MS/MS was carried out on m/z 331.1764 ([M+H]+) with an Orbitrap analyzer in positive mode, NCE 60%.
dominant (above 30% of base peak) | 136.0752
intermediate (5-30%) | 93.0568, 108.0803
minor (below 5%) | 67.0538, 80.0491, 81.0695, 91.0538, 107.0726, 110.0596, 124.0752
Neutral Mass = 330.1692
Precursor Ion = C17H23N4O3+
Formula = C17H22N4O3
Groups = amide, pyridine, pyrazole
Smiles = Cc1cc(C)c(CNC(=O)c2n[nH]c3c2CC(C)OC3C)c(=O)[nH]1
